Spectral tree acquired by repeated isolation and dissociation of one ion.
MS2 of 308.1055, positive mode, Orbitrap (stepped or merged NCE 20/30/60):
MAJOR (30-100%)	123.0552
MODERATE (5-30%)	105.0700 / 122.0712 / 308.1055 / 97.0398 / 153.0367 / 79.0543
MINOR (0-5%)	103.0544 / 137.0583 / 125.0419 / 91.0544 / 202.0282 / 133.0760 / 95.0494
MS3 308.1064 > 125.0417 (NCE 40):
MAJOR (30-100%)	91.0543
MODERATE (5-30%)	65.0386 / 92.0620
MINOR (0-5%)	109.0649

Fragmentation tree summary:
C14H18N3O3S+ -(C7H9N3O3)-> C7H9S+
Question: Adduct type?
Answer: [M+H]+
Question: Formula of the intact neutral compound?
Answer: C14H17N3O3S
Question: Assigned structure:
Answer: Cc1ccc(C)c(S(=O)(=O)NCCn2ncccc2=O)c1
